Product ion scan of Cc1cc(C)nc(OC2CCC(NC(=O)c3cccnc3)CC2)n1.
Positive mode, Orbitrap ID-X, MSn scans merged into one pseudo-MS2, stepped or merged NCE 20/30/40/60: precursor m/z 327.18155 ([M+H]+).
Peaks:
41.03862 0.022
42.03384 0.112
51.02289 0.169
53.03855 0.052
67.02898 0.032
67.04156 0.031
78.03373 0.261
79.05415 0.231
80.04938 0.114
81.06976 0.574
82.06499 0.159
106.02866 0.312
123.05517 0.394
125.07078 0.441
146.07111 0.021
203.11793 1.000
